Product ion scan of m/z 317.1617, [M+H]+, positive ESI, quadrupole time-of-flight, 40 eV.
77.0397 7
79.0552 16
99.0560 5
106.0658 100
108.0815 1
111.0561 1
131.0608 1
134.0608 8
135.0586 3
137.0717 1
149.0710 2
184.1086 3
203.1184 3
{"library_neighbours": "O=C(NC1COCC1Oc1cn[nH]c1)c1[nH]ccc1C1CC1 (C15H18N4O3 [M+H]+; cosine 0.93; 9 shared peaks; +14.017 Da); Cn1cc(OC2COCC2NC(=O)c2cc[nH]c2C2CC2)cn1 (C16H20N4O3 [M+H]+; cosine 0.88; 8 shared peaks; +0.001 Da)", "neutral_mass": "316.1535", "formula": "C16H20N4O3", "fragments": "203.1184 C12H15N2O+; 184.1086 C8H14N3O2+; 134.0608 C8H8NO+; 106.0658 C7H8N+; 99.0560 C4H7N2O+; 77.0397 C6H5+", "rdbe": "9", "smiles": "n1(C)cc(OC2COCC2NC(=O)c2[nH]ccc2C2CC2)cn1"}
